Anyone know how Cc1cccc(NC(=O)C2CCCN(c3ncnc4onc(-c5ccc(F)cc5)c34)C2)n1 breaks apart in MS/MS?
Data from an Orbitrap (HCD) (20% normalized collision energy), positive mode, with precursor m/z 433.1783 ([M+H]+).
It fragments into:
mz,intensity,formula
135.0550,9,C7H7N2O+
176.0455,5,
186.0662,2,C10H8N3O+
195.0651,11,
201.1022,88,C12H13N2O+
203.0966,2,
205.1137,6,
214.0612,5,C11H8N3O2+
229.0722,4,C11H9N4O2+
233.0834,16,
245.0835,5,C12H10FN4O+
294.1352,6,C16H16N5O+
297.1150,3,C16H14FN4O+
299.1303,13,C16H16FN4O+
304.1192,2,C17H14N5O+
322.1297,53,C17H16N5O2+
325.1096,70,C17H14FN4O2+
433.1780,100,C23H22FN6O2+
